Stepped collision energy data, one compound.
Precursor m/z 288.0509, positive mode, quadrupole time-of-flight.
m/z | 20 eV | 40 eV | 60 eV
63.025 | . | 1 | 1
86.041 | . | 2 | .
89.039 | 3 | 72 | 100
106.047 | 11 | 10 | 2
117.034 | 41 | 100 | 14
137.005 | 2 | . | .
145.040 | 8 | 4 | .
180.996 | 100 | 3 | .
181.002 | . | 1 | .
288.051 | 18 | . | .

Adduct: [M+H]+
Fragments: 180.996 C8H5O3S+; 117.034 C8H5O+; 106.047 C4H6F2N+
Formula: C12H11F2NO3S
Smiles: O=S(=O)(c1cccc2ccoc12)N1CC(F)C(F)C1
Name: (3R,4S)-1-(1-benzofuran-7-sulfonyl)-3,4-difluoropyrrolidine
